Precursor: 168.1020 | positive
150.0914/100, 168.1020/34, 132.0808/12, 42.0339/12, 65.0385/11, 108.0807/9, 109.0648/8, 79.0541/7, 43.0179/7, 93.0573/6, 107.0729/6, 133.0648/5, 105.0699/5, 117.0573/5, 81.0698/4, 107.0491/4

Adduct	[M+H]+
Candidate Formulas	C9H13NO2 (+0.6 ppm)
Formula	C9H13NO2
Precursor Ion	C9H14NO2+
Fragments	150.0914 C9H12NO+, 109.0648 C7H9O+, 108.0807 C7H10N+, 93.0573 C6H7N+, 79.0541 C6H7+, 65.0385 C5H5+, 43.0179 C2H3O+, 42.0339 C2H4N+
Rdbe	4
Class	Pyridines and derivatives / Hydropyridines
Smiles	C1(=O)CC(C)NC(C)=C1C(C)=O
Instrument	Orbitrap ID-X, MSn scans merged into one pseudo-MS2
Collision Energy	stepped or merged NCE 20/30/40/60
